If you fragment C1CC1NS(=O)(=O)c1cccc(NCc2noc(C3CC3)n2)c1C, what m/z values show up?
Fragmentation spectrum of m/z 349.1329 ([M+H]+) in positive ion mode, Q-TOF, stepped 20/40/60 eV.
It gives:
> 30 %: 160.090,229.121,239.086
5–30 %: 118.065,120.081,143.065,144.071,228.114
CCS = 183.2
